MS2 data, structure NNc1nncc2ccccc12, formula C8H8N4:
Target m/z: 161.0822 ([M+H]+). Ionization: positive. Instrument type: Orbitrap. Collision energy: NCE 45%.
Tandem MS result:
89.0383 [1.00]
116.0493 [0.03]
117.0571 [0.07]
132.0679 [0.02]
145.0633 [0.06] = C8H7N3+
161.0821 [0.04] = C8H9N4+
